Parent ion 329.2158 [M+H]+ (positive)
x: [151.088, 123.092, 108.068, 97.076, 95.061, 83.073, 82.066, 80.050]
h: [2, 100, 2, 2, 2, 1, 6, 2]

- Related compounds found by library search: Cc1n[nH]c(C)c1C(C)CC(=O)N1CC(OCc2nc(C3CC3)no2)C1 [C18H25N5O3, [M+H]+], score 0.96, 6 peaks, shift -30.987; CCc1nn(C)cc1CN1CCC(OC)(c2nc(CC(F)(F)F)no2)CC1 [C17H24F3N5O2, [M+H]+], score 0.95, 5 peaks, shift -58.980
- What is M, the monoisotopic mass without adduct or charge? 328.2075
- Which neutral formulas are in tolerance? C13H27F3N4O2 (-0.3 ppm), C11H24N10O2 (+0.5 ppm), C16H26F2N4O (+3.2 ppm), C10H28N6O6 (+4.5 ppm), C10H29ClN8O2 (-5.1 ppm); 17 CHNOPSFCl formulas within 10 ppm
- Elemental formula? C16H26F2N4O
- Best-matching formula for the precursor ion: C16H27F2N4O+
- Product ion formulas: 82.066 C5H8N+
- Putative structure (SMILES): Cc1n[nH]c(C)c1C(C)C(=O)N1CCC(N(C)CC(F)F)CC1
- Instrument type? Bruker timsTOF Pro 2
- Which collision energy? 60 eV
- Collision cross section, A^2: 174.9
